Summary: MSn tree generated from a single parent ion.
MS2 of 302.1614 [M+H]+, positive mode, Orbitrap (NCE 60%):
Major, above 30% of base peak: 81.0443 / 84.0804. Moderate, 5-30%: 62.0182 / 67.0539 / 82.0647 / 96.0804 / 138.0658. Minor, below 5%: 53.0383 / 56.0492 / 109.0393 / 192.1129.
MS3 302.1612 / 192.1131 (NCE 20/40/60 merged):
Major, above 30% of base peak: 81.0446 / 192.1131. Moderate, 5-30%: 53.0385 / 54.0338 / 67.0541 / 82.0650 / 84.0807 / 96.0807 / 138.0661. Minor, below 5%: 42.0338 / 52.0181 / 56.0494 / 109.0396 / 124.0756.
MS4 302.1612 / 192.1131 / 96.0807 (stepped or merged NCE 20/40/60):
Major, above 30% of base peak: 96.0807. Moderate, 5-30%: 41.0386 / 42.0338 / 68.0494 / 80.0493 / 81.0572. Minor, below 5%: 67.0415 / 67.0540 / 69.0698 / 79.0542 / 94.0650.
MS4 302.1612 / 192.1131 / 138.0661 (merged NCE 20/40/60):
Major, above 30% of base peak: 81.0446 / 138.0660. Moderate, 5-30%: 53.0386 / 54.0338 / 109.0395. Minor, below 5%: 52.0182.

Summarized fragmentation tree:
C15H20N5O2+, minus C5H6N2O gives C10H14N3O+, minus C4H4N2O gives C6H10N+
C15H20N5O2+, minus C5H6N2O gives C10H14N3O+, minus C4H6 gives C6H8N3O+
Q: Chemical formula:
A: C15H19N5O2
Q: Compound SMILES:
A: c1cnn(CC(=O)N2CCCC(Oc3ccc(C)nn3)C2)c1
